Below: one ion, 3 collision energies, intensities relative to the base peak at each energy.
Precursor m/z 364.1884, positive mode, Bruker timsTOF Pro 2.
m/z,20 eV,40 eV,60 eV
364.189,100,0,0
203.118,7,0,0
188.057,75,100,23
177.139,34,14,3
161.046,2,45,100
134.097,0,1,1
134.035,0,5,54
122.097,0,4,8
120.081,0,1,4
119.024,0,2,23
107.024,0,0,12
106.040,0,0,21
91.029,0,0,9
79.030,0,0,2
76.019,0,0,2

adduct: [M+H]+
fragments: 188.057 C8H6N5O+, 177.139 C11H17N2+, 134.035 C6H4N3O+, 119.024 C6H3N2O+, 106.040 C5H4N3+
formula: C19H21N7O
smiles: Cc1ccc(C2CCN(C(=O)Nc3ccc(-n4nccn4)nc3)CC2)cn1
name: 4-(6-methylpyridin-3-yl)-N-[6-(2H-1,2,3-triazol-2-yl)pyridin-3-yl]piperidine-1-carboxamide
